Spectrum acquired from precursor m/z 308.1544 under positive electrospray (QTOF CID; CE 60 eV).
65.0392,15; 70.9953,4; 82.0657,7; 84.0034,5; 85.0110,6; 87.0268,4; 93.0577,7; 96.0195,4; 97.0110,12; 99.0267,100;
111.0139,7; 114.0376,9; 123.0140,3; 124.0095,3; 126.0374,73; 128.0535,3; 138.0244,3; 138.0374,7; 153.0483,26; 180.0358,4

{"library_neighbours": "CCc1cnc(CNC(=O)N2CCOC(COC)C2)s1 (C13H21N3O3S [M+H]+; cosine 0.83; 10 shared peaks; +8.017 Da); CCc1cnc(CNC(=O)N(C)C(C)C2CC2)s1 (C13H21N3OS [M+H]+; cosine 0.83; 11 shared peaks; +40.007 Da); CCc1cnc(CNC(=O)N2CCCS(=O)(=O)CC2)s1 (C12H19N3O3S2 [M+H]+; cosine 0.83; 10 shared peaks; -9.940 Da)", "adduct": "[M+H]+", "formula": "C14H21N5OS", "fragments": "153.0483 C7H9N2S+, 126.0374 C6H8NS+, 114.0376 C5H8NS+, 111.0139 C5H5NS+, 97.0110 C5H5S+", "smiles": "CCc1cnc(CN(C)C(=O)c2cn(C(C)(C)C)nn2)s1", "name": "1-tert-butyl-N-[(5-ethyl-1,3-thiazol-2-yl)methyl]-N-methyl-1H-1,2,3-triazole-4-carboxamide"}
